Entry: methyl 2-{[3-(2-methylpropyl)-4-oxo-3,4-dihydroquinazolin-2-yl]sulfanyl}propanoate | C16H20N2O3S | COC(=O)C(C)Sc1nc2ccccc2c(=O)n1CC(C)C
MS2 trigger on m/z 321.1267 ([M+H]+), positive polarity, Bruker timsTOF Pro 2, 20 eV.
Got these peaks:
(321.1276;100) <C16H21N2O3S+>; (265.0650;55) <C12H13N2O3S+>; (233.0387;50) <C11H9N2O2S+>; (289.1011;7) <C15H17N2O2S+>; (205.0435;5) <C10H9N2OS+>; (267.0628;4); (235.0362;3); (146.0610;3)
